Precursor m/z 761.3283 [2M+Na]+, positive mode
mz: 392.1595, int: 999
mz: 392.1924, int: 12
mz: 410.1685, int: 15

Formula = C20H23N3O4
Instrument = Bruker timsTOF Pro 2
Collision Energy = 60 eV
Ccs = 268.5
